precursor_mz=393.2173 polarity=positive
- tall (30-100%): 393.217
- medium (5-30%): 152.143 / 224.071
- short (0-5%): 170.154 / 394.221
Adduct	[M+H]+
Neutral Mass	392.2100
Formula	C24H28N2O3
Smiles	O=C(Nc1ccc(C(=O)OCC2CCCN3CCCCC23)cc1)c1ccccc1
Instrument	Orbitrap ID-X
Collision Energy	20% (normalized)
